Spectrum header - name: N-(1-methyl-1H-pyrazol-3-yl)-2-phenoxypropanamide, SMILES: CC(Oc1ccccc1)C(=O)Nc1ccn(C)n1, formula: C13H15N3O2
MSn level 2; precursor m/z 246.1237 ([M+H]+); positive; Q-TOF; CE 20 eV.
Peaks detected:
strong (>30%): 246.1241 153.0898 152.0823 124.0872 121.0649 98.0712
medium (5-30%): 228.1134 134.0716 97.0638
weak (<5%): 124.0501 96.0553 93.0691
CCS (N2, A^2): 158.6
